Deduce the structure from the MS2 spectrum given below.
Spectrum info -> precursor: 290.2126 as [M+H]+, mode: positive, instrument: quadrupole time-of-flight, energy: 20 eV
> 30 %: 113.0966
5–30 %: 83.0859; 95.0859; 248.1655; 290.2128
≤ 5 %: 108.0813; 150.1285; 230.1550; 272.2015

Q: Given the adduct [M+H]+, what is the neutral mass? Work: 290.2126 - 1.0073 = 289.2053 Da.
7 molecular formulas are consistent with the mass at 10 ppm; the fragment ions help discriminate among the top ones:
C15H28FNO3 0.0 ppm, 84%
C11H27N7S +1.6 ppm, 16%
C18H27NO2 +4.0 ppm, 99%
C15H31NO2S -7.7 ppm, 84%
C11H24FN7O +9.3 ppm, 88%
The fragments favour C18H27NO2 (+4.0 ppm; RDBE 6).
Assign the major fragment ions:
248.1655 C15H22NO2+, loss of propene (C3H6)
150.1285 C10H16N+, loss of C8H12O2
113.0966 C7H13O+, loss of C11H15NO
95.0859 C7H11+, loss of C11H17NO2
83.0859 C6H11+, loss of C12H17NO2
The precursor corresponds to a C18H27NO2 species with structure Cc1cccc(C(C)C)c1NC(=O)C1OCCC1C(C)C.
Exact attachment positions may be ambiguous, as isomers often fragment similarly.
